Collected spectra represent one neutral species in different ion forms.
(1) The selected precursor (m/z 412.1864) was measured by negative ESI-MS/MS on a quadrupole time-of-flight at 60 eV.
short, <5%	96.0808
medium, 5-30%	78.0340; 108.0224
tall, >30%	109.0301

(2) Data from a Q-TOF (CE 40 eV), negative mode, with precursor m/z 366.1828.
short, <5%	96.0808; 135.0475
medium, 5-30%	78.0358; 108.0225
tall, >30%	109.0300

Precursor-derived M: 367.1882 from 412.1864 as [M+HCOO]-; 367.1901 from 366.1828 as [M-H]-.
formula	C21H25N3O3
fragments	from the [M+HCOO]- precursor, 109.0301 C6H5O2-, 96.0808 C6H10N-, 78.0340 C5H4N-
name	N-[(2,3-dihydro-1,4-benzodioxin-2-yl)methyl]-2-(pyridin-4-yl)azepane-1-carboxamide
smiles	O1CC(CNC(=O)N2CCCCCC2c2ccncc2)Oc2ccccc21
